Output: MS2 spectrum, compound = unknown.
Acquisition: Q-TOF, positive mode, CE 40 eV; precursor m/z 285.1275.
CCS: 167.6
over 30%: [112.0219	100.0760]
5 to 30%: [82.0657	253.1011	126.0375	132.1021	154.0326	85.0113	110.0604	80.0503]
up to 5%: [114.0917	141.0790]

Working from [M+H]+: M = 285.1275 - 1.0073 = 284.1202 Da.
Against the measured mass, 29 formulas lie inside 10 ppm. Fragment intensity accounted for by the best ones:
C13H20N2O3S +2.7 ppm, 98%
C11H17FN6S -6.1 ppm, 54%
C7H21N6O2PS +6.3 ppm, 91%
C13H20N2O3S accounts for the largest share of fragment intensity and is selected (+2.7 ppm, RDBE 5).
Observed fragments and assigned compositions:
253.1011 C12H17N2O2S+, loss of methanol (CH4O)
154.0326 C7H8NOS+, loss of C6H13NO2
132.1021 C6H14NO2+, loss of C7H7NOS
126.0375 C6H8NS+, loss of C7H13NO3
112.0219 C5H6NS+, loss of C8H15NO3
110.0604 C6H8NO+, loss of C7H13NO2S
100.0760 C5H10NO+, loss of C8H11NO2S
82.0657 C5H8N+, loss of C8H13NO3S
80.0503 C5H6N+, loss of C8H15NO3S
Correct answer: COCC1CC(O)CN1C(=O)CCc1scnc1C with formula C13H20N2O3S
